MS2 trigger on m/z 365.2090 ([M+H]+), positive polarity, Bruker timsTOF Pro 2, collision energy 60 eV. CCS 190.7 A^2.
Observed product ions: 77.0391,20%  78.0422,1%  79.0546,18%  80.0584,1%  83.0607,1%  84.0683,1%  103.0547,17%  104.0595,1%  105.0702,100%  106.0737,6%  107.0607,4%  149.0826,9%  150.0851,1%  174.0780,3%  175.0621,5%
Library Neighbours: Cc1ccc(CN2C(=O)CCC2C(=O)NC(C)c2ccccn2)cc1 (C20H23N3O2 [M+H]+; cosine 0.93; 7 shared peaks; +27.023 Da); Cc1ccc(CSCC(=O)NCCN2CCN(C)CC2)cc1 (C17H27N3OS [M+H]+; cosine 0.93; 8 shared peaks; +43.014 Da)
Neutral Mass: 364.2012
Formula: C20H24N6O
Fragments: 175.0621 C8H7N4O+, 149.0826 C7H9N4+, 107.0607 C6H7N2+, 105.0702 C8H9+, 103.0547 C8H7+, 79.0546 C6H7+, 77.0391 C6H5+
Diagnostic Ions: 77.0391 = phenyl
Smiles: Cc1cccc(CN2CCN(C(=O)c3nc4nc(C)cc(C)n4n3)CC2)c1
Name: 1-{5,7-dimethyl-[1,2,4]triazolo[1,5-a]pyrimidine-2-carbonyl}-4-[(3-methylphenyl)methyl]piperazine
